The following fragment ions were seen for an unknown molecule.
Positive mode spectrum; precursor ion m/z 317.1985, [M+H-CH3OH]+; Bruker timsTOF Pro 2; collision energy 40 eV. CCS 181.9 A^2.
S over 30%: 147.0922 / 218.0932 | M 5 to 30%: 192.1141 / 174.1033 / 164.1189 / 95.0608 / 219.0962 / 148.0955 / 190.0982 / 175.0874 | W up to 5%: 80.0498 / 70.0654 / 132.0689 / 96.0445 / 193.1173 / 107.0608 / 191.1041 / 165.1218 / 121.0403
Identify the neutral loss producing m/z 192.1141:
C7H11NO
Diagnostic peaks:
70.0654 = pyrrolinium (proline/pyrrolidine immonium)
Which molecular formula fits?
C18H28N4O3
Double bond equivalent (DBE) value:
7
Which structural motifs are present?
amide; alcohol; methoxy; tertiary amine; aniline nitrogen; pyridine; piperazine
Connectivity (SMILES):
COC1CC(CO)N(CCC(=O)N2CCN(c3ccccn3)CC2)C1
